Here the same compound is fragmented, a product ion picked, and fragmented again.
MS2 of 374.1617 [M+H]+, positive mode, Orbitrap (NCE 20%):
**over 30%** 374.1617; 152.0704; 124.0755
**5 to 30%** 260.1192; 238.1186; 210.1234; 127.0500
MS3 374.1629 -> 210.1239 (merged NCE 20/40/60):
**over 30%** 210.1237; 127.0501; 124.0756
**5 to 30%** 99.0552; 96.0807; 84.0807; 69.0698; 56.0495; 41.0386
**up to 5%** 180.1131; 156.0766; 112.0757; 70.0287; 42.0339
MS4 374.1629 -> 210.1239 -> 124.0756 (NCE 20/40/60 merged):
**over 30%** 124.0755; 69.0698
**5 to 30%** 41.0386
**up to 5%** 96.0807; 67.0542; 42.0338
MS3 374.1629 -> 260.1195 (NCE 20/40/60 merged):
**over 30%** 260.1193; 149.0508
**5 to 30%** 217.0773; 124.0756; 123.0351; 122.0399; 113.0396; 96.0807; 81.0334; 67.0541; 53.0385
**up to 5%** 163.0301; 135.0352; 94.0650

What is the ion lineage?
C18H21FN5O3+ -(C8H5FN2O)-> C10H16N3O2+ -(C3H6N2O)-> C7H10NO+
C18H21FN5O3+ -(C4H6N2O2)-> C14H15FN3O+
Formula: C18H20FN5O3
Smiles: O=C(CN1CCCC(c2nc(-c3ccc(F)cc3)no2)C1)N1CCNC1=O
